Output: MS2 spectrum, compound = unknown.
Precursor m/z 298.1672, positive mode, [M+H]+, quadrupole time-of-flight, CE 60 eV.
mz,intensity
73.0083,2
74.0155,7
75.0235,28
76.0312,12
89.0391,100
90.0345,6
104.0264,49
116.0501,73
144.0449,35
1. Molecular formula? C16H19N5O
2. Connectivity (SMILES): C12CCCN(C(=O)c3ccc(-n4ccnn4)cc3)C1CNC2
